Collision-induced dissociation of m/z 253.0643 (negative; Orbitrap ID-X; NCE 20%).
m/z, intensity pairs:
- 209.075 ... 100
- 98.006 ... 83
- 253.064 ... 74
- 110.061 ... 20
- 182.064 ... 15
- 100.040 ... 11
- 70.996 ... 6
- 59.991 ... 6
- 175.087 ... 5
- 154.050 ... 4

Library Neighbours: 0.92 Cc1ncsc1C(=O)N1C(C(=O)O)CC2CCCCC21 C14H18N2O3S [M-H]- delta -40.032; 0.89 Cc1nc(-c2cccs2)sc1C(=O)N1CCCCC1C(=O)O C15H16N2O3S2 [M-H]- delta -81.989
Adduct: [M-H]-
Formula: C11H14N2O3S
Neutral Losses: CO2 (carbon dioxide) to 209.075
Smiles: C1CCCC(C(=O)O)N1C(=O)c1scnc1C
